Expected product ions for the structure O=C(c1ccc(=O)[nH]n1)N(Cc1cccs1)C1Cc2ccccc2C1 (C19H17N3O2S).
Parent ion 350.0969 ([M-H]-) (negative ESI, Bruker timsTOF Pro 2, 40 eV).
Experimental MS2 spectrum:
**up to 5%** 350.0964 [C19H16N3O2S-],232.0192 [C10H6N3O2S-],200.0470,199.0372,178.0328 [C9H8NOS-],122.0117 [C5H2N2O2-],109.0174,94.0170 [C4H2N2O-]
**5 to 30%** 233.0268 [C10H7N3O2S-],82.9968 [C4H3S-]
**over 30%** 234.0346 [C10H8N3O2S-],95.0254 [C4H3N2O-]
CCS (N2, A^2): 188.8
